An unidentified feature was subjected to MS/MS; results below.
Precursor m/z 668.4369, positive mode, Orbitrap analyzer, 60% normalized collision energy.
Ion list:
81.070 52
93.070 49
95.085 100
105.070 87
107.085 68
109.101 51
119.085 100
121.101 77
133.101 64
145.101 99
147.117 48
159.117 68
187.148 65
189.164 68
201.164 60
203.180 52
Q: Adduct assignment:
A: [M+NH4]+
Q: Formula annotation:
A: C36H58O10
Q: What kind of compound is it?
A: Terpene glycosides
Q: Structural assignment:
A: CC1(C)CCC2(C(=O)OC3OC(CO)C(O)C(O)C3O)CCC3(C)C(=CCC4C5(C)CC(O)C(O)C(C)(CO)C5CCC43C)C2C1
Q: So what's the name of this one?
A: Arjunglucoside II
Q: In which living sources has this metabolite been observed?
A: Combretum quadrangulare, Terminalia engleri and others
